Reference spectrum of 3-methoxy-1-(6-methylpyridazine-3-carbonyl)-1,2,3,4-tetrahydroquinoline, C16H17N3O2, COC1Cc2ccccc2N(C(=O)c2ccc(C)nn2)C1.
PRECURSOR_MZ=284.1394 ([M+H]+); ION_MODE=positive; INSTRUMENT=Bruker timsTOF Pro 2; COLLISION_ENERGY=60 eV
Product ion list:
strong (>30%): 130.066 [C9H8N+]
medium (5-30%): 77.039 [C6H5+] 93.045 [C5H5N2+] 95.061 [C5H7N2+] 103.055 [C8H7+] 115.055 [C9H7+] 117.058 [C8H7N+] 128.051 [C9H6N+] 129.058 [C9H7N+] 132.082 [C9H10N+] 158.061 [C10H8NO+]
weak (<5%): 104.051 [C7H6N+]
